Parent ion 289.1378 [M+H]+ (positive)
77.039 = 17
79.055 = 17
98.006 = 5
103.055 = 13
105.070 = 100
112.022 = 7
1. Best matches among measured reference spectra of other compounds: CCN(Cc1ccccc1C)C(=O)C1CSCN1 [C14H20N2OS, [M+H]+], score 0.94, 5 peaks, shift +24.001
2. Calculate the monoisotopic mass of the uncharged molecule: 288.1296
3. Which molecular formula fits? C16H20N2OS
4. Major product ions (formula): 105.070 C8H9+, 79.055 C6H7+, 77.039 C6H5+
5. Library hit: N-[1-(4-methylphenyl)propyl]-3-(1,3-thiazol-2-yl)propanamide
6. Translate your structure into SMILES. C(=O)(CCc1nccs1)NC(CC)c1ccc(C)cc1
7. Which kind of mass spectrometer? Bruker timsTOF Pro 2
8. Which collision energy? 60 eV
9. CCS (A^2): 174.8
